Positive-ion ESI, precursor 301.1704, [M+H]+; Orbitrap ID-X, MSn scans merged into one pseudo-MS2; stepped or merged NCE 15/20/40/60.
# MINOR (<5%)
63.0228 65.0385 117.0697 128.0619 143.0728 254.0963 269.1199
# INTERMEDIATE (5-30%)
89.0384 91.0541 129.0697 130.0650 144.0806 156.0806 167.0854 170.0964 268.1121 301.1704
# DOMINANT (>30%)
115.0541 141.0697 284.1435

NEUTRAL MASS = 300.1626
PRECURSOR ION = C21H21N2+
FRAGMENTS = 284.1435 C21H18N+; 141.0697 C11H9+; 115.0541 C9H7+
NEUTRAL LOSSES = H3N (ammonia) to 284.1435
DIAGNOSTIC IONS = 130.0650 = indolylmethyl (quinolinium); 91.0541 = benzyl/tropylium
FORMULA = C21H20N2
RDBE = 13
CLASS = Benzenoids / Naphthalenes
GROUPS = secondary amine; benzene ring; indole
SMILES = c1ccc2c(CNCCc3c[nH]c4ccccc34)cccc2c1
NAME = 2-(1H-indol-3-yl)-N-(naphthalen-1-ylmethyl)ethanamine
